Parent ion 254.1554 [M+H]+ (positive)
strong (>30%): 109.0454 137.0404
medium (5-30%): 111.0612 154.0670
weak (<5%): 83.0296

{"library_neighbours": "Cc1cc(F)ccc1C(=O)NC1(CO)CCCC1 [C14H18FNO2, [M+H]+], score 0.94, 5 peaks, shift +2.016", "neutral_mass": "253.1478", "candidate_formulas": "C14H20FNO2 (+1.3 ppm), C11H21F2NO3 (-3.3 ppm), C14H23NOS (-7.6 ppm); 8 CHNOPSFCl formulas within 10 ppm", "formula": "C14H20FNO2", "fragments": "137.0404 C8H6FO+; 111.0612 C7H8F+; 109.0454 C7H6F+", "diagnostic_ions": "109.0454 = fluorobenzyl", "smiles": "CCCC(C)(CO)NC(=O)c1ccc(F)cc1C", "instrument": "Bruker timsTOF Pro 2", "collision_energy": "40 eV", "ccs": "158.4"}
